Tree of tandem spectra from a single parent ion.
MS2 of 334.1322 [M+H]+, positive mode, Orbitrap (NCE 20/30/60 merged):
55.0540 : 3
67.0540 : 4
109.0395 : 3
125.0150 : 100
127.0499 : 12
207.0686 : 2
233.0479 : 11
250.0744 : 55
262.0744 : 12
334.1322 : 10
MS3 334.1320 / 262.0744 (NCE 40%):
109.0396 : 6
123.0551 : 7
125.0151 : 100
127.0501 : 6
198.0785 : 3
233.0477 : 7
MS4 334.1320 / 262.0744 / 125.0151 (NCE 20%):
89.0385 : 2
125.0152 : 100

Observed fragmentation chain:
C17H21ClN3O2+, minus C4H8O gives C13H13ClN3O+, minus C6H7N3O gives C7H6Cl+
1. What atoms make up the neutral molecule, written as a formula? C17H20ClN3O2
2. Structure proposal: Cc1cc(C(=O)NCc2ccccc2Cl)n(C2CCOCC2)n1
